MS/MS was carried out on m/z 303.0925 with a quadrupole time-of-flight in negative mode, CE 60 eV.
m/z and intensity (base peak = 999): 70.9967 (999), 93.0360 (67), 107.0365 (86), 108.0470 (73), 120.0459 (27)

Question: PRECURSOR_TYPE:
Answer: [M-H]-
Question: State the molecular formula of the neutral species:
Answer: C14H16N4O2S
Question: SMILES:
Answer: Cc1nnsc1C(=O)N1CCN(c2ccccc2O)CC1
